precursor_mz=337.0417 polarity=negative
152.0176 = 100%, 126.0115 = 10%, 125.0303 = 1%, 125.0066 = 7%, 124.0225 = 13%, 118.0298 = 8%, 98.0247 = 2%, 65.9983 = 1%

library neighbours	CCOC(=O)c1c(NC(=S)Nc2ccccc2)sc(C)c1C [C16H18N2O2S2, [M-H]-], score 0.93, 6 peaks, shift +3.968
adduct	[M-H]-
candidate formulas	C15H15ClN2O3S (-0.6 ppm), C10H16Cl2N6OS (+1.9 ppm), C9H16ClN6O2PS (+2.4 ppm), C14H7FN8S (-2.6 ppm), C10H15ClF4N2O2S (+3.2 ppm); 61 CHNOPSFCl formulas within 5 ppm
formula	C15H15ClN2O3S
fragments	152.0176 C7H6NOS-, 126.0115 C6H5ClN-, 125.0066 C6H5OS-, 124.0225 C6H6NS-, 118.0298 C7H4NO-
smiles	COC(=O)c1c(NC(=O)Nc2cccc(Cl)c2)sc(C)c1C
instrument	Orbitrap ID-X
collision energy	60% (normalized)
